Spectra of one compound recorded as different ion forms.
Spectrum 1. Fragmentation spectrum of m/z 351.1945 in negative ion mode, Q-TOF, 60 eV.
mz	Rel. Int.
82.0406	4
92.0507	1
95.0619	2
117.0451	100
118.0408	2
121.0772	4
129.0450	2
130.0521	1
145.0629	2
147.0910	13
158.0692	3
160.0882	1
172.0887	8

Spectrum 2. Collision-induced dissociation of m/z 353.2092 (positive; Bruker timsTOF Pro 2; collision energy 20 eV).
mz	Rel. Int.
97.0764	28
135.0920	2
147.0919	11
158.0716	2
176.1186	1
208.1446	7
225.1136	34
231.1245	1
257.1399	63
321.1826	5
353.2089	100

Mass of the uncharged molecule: 352.2018 from 351.1945 as [M-H]-, 352.2019 from 353.2092 as [M+H]+.
- Give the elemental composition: C19H24N6O
- Identify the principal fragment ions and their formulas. from the [M+H]+ precursor, 257.1399 C14H17N4O+, 225.1136 C13H13N4+, 208.1446 C11H18N3O+, 147.0919 C9H11N2+, 97.0764 C5H9N2+
- Candidate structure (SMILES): COC1CC(c2nc(C)c(C)[nH]2)N(Cc2ncnn2-c2ccccc2)C1
